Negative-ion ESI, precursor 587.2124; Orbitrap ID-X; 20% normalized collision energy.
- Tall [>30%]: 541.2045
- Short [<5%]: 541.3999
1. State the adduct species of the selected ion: [M+HCOO]-
2. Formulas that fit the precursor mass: C28H29F3N4O4 (+0.2 ppm), C16H39ClN6O10S (+0.9 ppm), C28H32ClF5N2O (+3.4 ppm); 236 CHNOPSFCl formulas within 5 ppm
3. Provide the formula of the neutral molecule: C28H29F3N4O4
4. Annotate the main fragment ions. 541.2045 C28H28F3N4O4-
5. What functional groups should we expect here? amide, benzene ring, pyridine, morpholine, trifluoromethyl
6. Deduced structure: Cc1ncc(NC(=O)c2cccc(C(F)(F)F)c2)cc1-c1cnc(OC2CCOCC2)c(N2CCOCC2)c1
